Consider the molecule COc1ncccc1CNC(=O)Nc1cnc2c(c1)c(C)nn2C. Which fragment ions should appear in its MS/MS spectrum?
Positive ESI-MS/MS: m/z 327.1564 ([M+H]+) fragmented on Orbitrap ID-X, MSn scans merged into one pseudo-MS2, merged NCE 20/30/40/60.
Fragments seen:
strong (>30%): 189.077 [C9H9N4O+]
medium (5-30%): 137.035 110.060 [C6H8NO+] 327.157 [C16H19N6O2+] 148.051 [C7H6N3O+] 122.060 [C7H8NO+] 82.029 119.024 [C6H3N2O+] 174.054 121.040 [C6H5N2O+] 65.039
weak (<5%): 139.087 [C7H11N2O+]
